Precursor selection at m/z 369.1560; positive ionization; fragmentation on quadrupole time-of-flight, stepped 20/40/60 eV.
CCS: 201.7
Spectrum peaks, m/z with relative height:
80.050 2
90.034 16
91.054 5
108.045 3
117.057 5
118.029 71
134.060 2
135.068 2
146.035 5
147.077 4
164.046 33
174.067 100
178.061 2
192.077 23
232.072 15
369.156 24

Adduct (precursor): [M+H]+. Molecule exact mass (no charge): 368.1485. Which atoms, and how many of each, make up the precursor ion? C19H21N4O4+. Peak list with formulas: 174.067 C9H8N3O+; 164.046 C7H6N3O2+; 118.029 C7H4NO+. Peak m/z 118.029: C7H4NO+. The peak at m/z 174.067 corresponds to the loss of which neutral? C10H13NO3. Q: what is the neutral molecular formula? C19H20N4O4. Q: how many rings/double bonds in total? 12. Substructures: ester, amide, methoxy, benzene ring. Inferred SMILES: c1cc(C(=O)OCC(=O)Nc2cc(C)ccc2OC)cc2nnn(CC)c12.
